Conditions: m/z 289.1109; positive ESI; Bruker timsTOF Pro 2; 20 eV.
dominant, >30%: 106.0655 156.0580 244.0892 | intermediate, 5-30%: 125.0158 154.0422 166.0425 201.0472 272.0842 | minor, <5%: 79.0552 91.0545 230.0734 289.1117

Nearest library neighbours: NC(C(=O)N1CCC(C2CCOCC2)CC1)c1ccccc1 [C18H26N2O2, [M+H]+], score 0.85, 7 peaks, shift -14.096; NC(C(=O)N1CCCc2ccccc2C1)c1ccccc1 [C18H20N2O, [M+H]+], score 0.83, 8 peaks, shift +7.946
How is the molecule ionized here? [M+H]+
Proposed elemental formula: C16H17ClN2O
Annotate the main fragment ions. 244.0892 C15H15ClN+; 156.0580 C8H11ClN+; 106.0655 C7H8N+
Structure, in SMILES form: CN(Cc1ccccc1Cl)C(=O)C(N)c1ccccc1
